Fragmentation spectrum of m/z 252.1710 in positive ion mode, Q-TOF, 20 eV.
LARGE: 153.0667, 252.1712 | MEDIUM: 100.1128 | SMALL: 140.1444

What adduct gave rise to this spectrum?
[M+H]+
Give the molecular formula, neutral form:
C13H21N3O2
What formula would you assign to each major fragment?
153.0667 C7H9N2O2+, 100.1128 C6H14N+
Identified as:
N-[2-(4-methylpiperidin-1-yl)propyl]-1,2-oxazole-3-carboxamide
Write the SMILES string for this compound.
CC1CCN(C(C)CNC(=O)c2ccon2)CC1
